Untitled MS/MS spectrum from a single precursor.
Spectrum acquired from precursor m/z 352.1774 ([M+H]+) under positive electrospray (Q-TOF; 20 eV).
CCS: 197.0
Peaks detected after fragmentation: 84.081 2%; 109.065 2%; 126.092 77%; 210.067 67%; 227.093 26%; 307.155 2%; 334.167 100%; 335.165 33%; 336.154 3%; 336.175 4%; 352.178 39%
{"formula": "C19H21N5O2", "smiles": "O=C(NC1CCC(=O)NC1(C)C)c1cc(C)n(-c2cccc(C#N)c2)n1"}
